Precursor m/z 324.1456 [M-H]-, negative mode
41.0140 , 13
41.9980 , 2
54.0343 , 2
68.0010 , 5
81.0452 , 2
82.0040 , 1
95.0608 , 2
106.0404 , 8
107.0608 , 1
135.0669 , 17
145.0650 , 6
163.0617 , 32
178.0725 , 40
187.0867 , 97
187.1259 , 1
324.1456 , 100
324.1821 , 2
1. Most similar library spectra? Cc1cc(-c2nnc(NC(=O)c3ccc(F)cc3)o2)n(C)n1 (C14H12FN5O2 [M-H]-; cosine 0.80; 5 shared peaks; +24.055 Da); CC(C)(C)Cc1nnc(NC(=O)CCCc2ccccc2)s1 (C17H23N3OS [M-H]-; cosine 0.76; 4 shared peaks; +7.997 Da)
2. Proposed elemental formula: C17H19N5O2
3. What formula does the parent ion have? C17H18N5O2-
4. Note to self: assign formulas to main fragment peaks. 178.0725 C7H8N5O-; 163.0617 C7H7N4O-; 135.0669 C6H7N4-
5. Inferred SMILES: Cc1cc(-c2nnc(NC(=O)Cc3ccc(C)c(C)c3)o2)n(C)n1
6. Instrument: Orbitrap ID-X
7. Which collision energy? merged NCE 20/30/60
